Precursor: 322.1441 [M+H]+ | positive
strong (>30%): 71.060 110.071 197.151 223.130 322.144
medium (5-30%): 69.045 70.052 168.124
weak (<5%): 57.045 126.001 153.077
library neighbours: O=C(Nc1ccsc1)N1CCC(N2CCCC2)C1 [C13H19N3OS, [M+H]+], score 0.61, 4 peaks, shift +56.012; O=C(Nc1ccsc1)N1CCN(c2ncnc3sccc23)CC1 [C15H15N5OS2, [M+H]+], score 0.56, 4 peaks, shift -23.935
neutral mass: 321.1372
formula: C13H19N7OS
smiles: CN(C)c1nc(CNC(=O)Nc2cccs2)nc(N(C)C)n1
instrument: Orbitrap ID-X, MSn scans merged into one pseudo-MS2
collision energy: NCE 20/30/40/60 merged
